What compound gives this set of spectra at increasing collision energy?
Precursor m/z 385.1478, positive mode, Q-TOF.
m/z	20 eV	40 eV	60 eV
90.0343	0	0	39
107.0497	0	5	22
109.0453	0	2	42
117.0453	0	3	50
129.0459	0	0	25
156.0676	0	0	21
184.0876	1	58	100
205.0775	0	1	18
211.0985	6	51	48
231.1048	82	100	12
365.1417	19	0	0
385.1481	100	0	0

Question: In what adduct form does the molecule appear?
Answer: [M+H]+
Question: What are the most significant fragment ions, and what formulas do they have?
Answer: 365.1417 C20H18FN4O2+; 156.0676 C10H8N2+; 109.0453 C7H6F+; 90.0343 C6H4N+
Question: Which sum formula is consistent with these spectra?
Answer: C20H18F2N4O2
Question: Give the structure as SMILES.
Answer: O=C(Cc1ccccc1OC(F)F)Nc1cccc(-c2nc(C3CC3)n[nH]2)c1
